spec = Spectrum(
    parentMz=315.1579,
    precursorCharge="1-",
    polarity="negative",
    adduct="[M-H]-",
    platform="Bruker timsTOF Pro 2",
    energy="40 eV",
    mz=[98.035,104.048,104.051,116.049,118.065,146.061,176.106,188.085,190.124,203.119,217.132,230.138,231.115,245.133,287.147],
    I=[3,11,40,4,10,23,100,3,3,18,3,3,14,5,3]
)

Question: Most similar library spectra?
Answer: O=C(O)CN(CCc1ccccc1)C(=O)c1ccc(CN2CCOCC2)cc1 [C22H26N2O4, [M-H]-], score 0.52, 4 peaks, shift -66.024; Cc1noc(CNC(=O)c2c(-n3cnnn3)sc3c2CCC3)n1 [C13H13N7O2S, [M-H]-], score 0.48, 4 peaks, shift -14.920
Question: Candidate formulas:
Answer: C15H20N6O2 (+1.3 ppm), C14H24F4O3 (-3.1 ppm), C13H19F3N6 (+9.0 ppm); 31 CHNOPSFCl formulas within 10 ppm
Question: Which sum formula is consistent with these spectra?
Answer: C15H20N6O2
Question: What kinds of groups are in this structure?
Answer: amide; benzene ring
Question: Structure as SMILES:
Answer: CCC(C)NC(=O)c1ccc(CNC(=O)Cn2cnnn2)cc1
